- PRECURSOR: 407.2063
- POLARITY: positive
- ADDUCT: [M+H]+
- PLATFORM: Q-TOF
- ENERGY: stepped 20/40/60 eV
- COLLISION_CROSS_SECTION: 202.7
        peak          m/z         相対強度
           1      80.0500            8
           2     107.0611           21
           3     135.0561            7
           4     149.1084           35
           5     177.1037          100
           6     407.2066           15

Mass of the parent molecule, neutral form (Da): 406.1980
Top-ranked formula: C21H25F3N4O
Write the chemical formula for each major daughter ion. 177.1037 C10H13N2O+, 135.0561 C7H7N2O+, 80.0500 C5H6N+
Identify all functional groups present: amide, aniline nitrogen, benzene ring, pyrrolidine, pyrazole, trifluoromethyl
In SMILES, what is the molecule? C1CC(NC(=O)c2cnn(CCC)c2C2CC2)CN1c1ccc(C(F)(F)F)cc1
